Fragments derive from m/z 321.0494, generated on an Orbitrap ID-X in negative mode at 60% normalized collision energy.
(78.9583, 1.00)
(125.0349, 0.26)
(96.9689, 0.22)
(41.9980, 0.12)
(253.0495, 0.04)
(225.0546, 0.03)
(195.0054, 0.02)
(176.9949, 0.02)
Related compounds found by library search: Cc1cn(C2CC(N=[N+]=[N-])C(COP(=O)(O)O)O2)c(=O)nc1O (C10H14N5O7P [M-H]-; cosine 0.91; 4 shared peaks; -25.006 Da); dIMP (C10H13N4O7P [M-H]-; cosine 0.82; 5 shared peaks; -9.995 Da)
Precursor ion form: [M-H]-
What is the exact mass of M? 322.0566
Neutral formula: C10H15N2O8P
Key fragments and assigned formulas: 41.9980 CNO-
Any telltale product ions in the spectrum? 41.9980 = cyanate
What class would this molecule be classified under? Nucleosides, nucleotides, and analogues / Pyrimidine nucleotides
SMILES: Cc1cn(C2CC(O)C(COP(=O)(O)O)O2)c(=O)[nH]c1=O
Chemical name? 5'-Thymidylic acid
Known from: Homo sapiens, Escherichia coli
